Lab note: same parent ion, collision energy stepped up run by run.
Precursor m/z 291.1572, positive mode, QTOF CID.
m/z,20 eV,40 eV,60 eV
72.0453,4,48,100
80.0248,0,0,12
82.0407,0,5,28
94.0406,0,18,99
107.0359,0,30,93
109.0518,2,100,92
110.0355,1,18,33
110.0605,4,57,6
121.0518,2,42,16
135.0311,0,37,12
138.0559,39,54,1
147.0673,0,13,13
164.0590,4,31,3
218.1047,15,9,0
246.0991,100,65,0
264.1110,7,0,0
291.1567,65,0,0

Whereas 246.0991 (C11H12N5O2+) is the most intense fragment under gentle conditions, 72.0453 (C3H6NO+) prevails under harsh ones.
ADDUCT	[M+H]+
FORMULA	C13H18N6O2
SMILES	CN(C)C(=O)N1CCC(c2nc(-c3ncc[nH]3)no2)CC1
